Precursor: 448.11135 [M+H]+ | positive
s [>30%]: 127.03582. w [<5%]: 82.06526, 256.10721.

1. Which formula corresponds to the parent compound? C19H18F5N3O2S
2. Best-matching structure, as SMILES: O=S(=O)(Cc1cc(F)ccc1F)N1CCC2CN(c3ccc(C(F)(F)F)cn3)CC21
3. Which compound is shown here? 2-{1-[(2,5-difluorophenyl)methanesulfonyl]-octahydropyrrolo[2,3-c]pyrrol-5-yl}-5-(trifluoromethyl)pyridine
4. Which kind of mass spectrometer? Orbitrap ID-X
5. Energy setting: NCE 60%
